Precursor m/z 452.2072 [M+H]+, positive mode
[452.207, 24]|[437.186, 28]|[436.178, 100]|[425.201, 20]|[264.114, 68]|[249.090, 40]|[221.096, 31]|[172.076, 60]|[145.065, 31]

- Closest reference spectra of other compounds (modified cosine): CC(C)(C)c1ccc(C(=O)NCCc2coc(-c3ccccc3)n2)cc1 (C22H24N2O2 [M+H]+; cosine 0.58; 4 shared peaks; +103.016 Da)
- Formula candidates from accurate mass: C21H36Cl2FN3S (+1.8 ppm), C27H25N5O2 (-2.0 ppm), C17H34N5O5PS (-4.2 ppm), C18H34ClN5O4S (-4.6 ppm), C12H34N7O7PS (+4.7 ppm); 83 CHNOPSFCl formulas within 5 ppm
- What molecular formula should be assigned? C27H25N5O2
- State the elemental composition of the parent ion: C27H26N5O2+
- Assign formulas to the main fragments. 437.186 C26H23N5O2+, 436.178 C26H22N5O2+, 264.114 C16H14N3O+, 172.076 C11H10NO+, 145.065 C10H9O+
- Groups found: amide, methoxy, aniline nitrogen, nitrile, benzene ring, pyrimidine
- In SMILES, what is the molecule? COc1ccc2c(Nc3cc(NC(=O)c4cccc(C(C)(C)C#N)c4)ccc3C)ncnc2c1
- MS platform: Orbitrap ID-X
- Which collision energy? NCE 60
